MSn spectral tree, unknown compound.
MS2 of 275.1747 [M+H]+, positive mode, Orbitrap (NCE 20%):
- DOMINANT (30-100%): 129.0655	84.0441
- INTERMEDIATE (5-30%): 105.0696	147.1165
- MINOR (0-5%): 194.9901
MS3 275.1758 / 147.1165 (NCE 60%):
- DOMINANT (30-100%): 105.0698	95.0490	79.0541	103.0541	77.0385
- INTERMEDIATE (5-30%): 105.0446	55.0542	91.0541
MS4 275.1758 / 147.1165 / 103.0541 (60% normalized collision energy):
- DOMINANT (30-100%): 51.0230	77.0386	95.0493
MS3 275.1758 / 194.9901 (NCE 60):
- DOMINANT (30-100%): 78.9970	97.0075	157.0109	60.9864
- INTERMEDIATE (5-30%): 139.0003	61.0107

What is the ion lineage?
C16H23N2O2+, minus C5H8N2O2 gives C11H15+, minus C3H8 gives C8H7+
Q: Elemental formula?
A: C16H22N2O2
Q: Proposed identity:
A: N-[2-methyl-1-(2-methylphenyl)propan-2-yl]-5-oxopyrrolidine-2-carboxamide
Q: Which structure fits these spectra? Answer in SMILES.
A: Cc1ccccc1CC(C)(C)NC(=O)C1CCC(=O)N1
